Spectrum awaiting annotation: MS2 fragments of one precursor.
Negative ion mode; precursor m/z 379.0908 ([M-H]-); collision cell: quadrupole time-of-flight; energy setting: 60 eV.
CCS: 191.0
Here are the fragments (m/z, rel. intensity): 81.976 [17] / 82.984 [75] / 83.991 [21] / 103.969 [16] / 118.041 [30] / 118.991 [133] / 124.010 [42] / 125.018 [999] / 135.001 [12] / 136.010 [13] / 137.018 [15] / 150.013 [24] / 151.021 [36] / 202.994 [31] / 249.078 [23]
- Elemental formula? C16H20N4O3S2
- Functional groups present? amide; aniline nitrogen; sulfonamide; benzene ring; thiazole
- Canonical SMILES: CN(C)c1cccc(C(=O)N2CCc3nc(NS(C)(=O)=O)sc3C2)c1
